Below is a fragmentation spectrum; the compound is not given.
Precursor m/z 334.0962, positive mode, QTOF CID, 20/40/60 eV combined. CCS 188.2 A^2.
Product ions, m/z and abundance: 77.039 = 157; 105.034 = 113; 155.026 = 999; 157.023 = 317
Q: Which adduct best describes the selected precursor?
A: [M+H]+
Q: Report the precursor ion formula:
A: C16H17ClN3O3+
Q: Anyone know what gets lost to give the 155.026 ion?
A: C8H9N3O2
Q: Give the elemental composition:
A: C16H16ClN3O3
Q: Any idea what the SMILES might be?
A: COc1ccc(CNC(=O)c2cc(=O)[nH]c(C3CC3)n2)cc1Cl
Q: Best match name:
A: N-[(3-chloro-4-methoxyphenyl)methyl]-2-cyclopropyl-6-oxo-1,6-dihydropyrimidine-4-carboxamide
